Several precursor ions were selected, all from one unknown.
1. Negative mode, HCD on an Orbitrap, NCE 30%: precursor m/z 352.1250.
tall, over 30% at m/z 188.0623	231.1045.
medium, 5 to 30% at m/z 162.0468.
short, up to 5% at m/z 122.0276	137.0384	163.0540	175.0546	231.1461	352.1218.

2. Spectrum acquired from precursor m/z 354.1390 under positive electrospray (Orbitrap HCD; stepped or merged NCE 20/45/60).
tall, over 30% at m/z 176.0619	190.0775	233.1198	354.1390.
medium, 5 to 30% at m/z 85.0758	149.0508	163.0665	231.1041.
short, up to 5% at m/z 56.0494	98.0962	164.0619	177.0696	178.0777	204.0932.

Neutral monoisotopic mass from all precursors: 353.1323 from 352.1250 as [M-H]-, 353.1317 from 354.1390 as [M+H]+.
formula: C15H20FN5O2S
fragments: from the [M-H]- precursor, 231.1045 C12H12FN4-
smiles: CC(C)NS(=O)(=O)N1CCN(c2ncnc3c(F)cccc23)CC1
